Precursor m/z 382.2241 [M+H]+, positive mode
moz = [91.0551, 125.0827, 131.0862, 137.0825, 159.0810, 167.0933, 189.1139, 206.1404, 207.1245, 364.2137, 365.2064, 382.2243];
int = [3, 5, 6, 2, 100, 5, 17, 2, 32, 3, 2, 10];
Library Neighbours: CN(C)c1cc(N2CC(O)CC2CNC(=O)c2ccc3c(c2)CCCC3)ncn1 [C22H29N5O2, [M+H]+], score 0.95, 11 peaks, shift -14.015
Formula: C21H27N5O2
Fragments: 207.1245 C10H15N4O+, 189.1139 C10H13N4+, 167.0933 C7H11N4O+, 159.0810 C11H11O+, 131.0862 C10H11+
Diagnostic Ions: 91.0551 = benzyl/tropylium
Smiles: CNc1cc(N2CC(O)CC2CNC(=O)c2ccc3c(c2)CCCC3)ncn1
Instrument: Bruker timsTOF Pro 2
Collision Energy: 40 eV
Ccs: 203.1
